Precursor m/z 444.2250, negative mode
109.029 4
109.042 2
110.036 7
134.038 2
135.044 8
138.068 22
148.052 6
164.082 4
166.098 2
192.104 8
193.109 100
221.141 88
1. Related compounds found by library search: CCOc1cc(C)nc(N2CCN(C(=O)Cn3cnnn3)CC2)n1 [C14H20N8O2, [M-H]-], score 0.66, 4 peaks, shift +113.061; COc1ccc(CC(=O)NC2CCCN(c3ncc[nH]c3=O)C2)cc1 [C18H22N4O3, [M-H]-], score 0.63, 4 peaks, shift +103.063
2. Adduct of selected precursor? [M+HCOO]-
3. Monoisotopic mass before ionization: 399.2270
4. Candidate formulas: C21H37NO2S2 (+0.6 ppm), C21H29N5O3 (-0.6 ppm), C16H38ClN5S2 (+2.7 ppm), C20H34ClN3O3 (-5.2 ppm); 54 CHNOPSFCl formulas within 10 ppm
5. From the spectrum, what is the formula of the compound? C21H29N5O3
6. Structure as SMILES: CCOc1cc(NC2CCN(C(=O)NCc3cc(C)cc(OC)c3)CC2)ncn1
7. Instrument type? Bruker timsTOF Pro 2
8. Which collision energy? 60 eV
9. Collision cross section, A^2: 215.7
